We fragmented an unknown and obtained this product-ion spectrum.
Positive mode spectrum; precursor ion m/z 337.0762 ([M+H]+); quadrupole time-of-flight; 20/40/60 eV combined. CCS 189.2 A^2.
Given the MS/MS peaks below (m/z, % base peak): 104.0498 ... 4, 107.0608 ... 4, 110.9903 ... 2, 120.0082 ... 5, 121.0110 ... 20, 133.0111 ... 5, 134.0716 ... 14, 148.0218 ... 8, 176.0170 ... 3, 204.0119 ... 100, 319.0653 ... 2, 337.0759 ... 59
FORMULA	C17H12N4O2S
SMILES	O=C(Nc1ccc2[nH]ncc2c1)c1ccc(-c2cccs2)[nH]c1=O
NAME	N-(1H-indazol-5-yl)-2-oxo-6-(thiophen-2-yl)-1,2-dihydropyridine-3-carboxamide
